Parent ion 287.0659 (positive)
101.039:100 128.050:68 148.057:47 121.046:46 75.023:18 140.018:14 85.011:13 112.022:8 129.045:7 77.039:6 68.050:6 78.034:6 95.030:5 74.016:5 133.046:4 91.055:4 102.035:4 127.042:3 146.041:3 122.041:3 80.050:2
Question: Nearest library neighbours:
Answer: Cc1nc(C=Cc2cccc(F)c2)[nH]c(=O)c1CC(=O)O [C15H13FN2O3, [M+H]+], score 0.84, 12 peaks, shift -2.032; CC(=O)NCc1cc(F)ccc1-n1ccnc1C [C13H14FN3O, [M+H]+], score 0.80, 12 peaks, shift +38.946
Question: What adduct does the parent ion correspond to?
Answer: [M+H]+
Question: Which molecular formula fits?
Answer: C15H11FN2OS
Question: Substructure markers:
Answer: 91.055 = benzyl/tropylium; 77.039 = phenyl
Question: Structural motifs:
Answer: benzene ring; thiophene; pyrimidine; aryl fluoride
Question: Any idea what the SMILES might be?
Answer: Cc1csc2[nH]c(C=Cc3cccc(F)c3)nc(=O)c12
Question: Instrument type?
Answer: Bruker timsTOF Pro 2
Question: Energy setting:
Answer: 60 eV
Question: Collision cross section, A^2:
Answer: 167.0
